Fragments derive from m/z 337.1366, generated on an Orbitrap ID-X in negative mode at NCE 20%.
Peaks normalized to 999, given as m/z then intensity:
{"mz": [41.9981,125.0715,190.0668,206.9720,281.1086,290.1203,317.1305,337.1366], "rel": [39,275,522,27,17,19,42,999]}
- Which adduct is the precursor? [M-H]-
- Anyone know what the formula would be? C17H20F2N2O3
- Molecular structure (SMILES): NC(=O)C1(O)CCN(C(=O)C2(c3ccc(F)cc3F)CCC2)CC1
